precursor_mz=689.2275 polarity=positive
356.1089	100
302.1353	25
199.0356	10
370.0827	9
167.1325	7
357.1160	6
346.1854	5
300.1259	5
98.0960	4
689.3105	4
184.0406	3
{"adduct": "[2M+Na]+", "formula": "C15H18F3NO4", "smiles": "COC(C(=O)NC1CCOCC1O)c1ccccc1C(F)(F)F", "instrument": "Bruker timsTOF Pro 2", "collision_energy": "60 eV", "ccs": "243.8"}
